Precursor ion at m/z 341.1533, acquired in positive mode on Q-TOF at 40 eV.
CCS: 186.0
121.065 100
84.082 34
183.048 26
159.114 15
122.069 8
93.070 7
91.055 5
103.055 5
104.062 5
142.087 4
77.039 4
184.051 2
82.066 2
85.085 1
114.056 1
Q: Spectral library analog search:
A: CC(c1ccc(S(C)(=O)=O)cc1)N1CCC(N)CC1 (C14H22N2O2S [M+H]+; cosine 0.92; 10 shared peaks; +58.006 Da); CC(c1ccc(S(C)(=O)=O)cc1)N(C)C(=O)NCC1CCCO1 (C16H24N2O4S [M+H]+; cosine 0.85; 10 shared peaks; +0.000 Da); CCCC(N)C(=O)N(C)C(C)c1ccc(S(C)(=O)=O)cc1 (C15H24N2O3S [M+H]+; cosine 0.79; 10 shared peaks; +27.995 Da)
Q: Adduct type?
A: [M+H]+
Q: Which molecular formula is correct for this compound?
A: C16H24N2O4S
Q: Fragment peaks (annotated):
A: 183.048 C9H11O2S+, 159.114 C7H15N2O2+, 84.082 C5H10N+
Q: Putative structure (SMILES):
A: CC(c1ccc(S(C)(=O)=O)cc1)N1CCC(NC(=O)CO)CC1
